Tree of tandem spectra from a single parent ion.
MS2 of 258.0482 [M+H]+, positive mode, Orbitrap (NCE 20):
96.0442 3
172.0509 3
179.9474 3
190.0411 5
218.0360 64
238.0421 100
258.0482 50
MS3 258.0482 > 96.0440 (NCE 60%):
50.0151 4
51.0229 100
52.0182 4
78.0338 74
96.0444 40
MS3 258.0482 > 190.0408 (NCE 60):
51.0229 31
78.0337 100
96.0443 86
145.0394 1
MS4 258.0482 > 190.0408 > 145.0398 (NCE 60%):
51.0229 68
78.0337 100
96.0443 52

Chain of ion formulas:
C10H7F3N3O2+ -(CH2F2O)-> C9H5FN3O+ -(CFN)-> C8H5N2O+
1. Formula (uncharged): C10H6F3N3O2
2. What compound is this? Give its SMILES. O=C(O)c1cnn(-c2ccccn2)c1C(F)(F)F
